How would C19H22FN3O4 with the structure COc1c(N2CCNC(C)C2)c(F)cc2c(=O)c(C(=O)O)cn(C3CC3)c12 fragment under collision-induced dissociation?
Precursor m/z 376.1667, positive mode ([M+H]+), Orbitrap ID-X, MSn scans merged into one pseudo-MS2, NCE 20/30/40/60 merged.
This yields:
strong (>30%): 261.103 289.134 [C16H18FN2O2+] 332.177 [C18H23FN3O2+] 376.166 [C19H23FN3O4+]
medium (5-30%): 123.024 219.056 [C11H8FN2O2+] 245.072 [C13H10FN2O2+] 274.111 [C15H15FN2O2+]
